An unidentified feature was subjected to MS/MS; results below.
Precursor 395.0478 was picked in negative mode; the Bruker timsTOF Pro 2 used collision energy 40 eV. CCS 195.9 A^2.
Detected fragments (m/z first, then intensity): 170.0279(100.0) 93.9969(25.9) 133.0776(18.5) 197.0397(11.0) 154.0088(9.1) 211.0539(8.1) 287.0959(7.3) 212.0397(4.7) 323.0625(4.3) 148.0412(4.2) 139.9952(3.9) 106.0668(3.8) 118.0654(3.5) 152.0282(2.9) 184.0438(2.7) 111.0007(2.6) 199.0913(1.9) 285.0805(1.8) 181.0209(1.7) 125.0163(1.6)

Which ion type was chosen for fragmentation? [M-H]-
Write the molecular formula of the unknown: C17H17ClN2O5S
Tentative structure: C(=O)(O)CN(Cc1ccc(Cl)cc1)C(=O)c1ccc(S(=O)(=O)NC)cc1
